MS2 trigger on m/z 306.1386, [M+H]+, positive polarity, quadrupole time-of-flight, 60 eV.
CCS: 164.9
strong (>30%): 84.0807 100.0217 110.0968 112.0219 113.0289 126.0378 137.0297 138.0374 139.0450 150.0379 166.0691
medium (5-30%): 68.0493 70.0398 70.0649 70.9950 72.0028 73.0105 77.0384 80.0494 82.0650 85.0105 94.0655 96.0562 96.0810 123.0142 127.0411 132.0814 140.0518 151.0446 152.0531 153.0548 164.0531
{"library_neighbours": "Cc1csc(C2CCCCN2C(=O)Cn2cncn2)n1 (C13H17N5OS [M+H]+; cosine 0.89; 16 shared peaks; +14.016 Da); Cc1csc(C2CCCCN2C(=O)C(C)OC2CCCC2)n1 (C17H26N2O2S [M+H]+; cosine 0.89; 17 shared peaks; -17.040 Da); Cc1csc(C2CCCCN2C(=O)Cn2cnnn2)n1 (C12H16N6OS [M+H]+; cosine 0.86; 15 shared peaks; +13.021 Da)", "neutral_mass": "305.1310", "formula": "C14H19N5OS", "fragments": "139.0450 C7H9NS+; 138.0374 C7H8NS+; 137.0297 C7H7NS+; 126.0378 C6H8NS+; 113.0289 C5H7NS+; 112.0219 C5H6NS+; 100.0217 C4H6NS+; 84.0807 C5H10N+", "groups": "amide, piperidine, thiazole", "smiles": "C1(c2nc(C)cs2)CCCCN1C(=O)C(C)n1cncn1"}
